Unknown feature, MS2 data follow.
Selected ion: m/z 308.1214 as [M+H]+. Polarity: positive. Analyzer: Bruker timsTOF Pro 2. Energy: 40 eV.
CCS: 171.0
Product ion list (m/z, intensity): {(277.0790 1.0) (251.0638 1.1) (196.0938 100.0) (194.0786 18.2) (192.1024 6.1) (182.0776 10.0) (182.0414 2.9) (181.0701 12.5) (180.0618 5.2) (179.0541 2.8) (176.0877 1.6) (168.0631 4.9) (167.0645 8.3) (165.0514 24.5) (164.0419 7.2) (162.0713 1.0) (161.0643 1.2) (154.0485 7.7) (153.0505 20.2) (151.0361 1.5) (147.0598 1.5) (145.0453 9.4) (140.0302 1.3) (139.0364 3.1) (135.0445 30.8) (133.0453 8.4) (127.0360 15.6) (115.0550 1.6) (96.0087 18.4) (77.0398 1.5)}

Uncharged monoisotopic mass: 307.1132. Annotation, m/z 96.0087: C4H2NO2+. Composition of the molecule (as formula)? C15H15F2N3O2. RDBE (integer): 9. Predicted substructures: amide; tertiary amine; benzene ring; pyrrolidine; aryl fluoride. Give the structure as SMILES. CN1CCC(NC(=O)c2ccon2)C1c1ccc(F)c(F)c1.
